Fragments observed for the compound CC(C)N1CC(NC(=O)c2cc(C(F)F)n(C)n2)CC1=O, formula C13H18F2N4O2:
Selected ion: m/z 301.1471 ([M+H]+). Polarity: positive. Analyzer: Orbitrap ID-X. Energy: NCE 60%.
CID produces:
mz: 41.038 56.049 84.044 126.091 159.036 177.047
height: 3 7 100 21 3 6
ion: [C3H5+] [C3H6N+] [C4H6NO+] [C7H12NO+] [C6H5F2N2O+] -
